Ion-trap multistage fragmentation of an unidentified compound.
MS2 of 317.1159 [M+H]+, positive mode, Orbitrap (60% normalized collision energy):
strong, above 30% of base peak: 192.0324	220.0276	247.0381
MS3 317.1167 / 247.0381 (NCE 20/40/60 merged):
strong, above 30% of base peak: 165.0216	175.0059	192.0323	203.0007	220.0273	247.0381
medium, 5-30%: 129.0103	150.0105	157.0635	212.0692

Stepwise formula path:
C16H18ClN4O+, minus C5H10 gives C11H8ClN4O+
What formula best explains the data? C16H17ClN4O. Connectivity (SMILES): CC(C)CCn1cnc2c(cnn2-c2cccc(Cl)c2)c1=O.
